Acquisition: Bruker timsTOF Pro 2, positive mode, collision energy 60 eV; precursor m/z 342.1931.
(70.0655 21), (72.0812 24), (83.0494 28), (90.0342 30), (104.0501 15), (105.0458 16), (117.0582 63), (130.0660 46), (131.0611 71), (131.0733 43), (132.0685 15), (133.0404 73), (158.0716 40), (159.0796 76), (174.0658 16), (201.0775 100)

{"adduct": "[M+H]+", "formula": "C18H23N5O2", "fragments": "201.0775 C10H9N4O+; 158.0716 C9H8N3+; 133.0404 C7H5N2O+; 131.0733 C9H9N+; 117.0582 C8H7N+", "smiles": "O=C(NCc1ccnc(-n2cccn2)c1)N(CC1CCOC1)C1CC1", "name": "3-cyclopropyl-3-[(oxolan-3-yl)methyl]-1-{[2-(1H-pyrazol-1-yl)pyridin-4-yl]methyl}urea"}
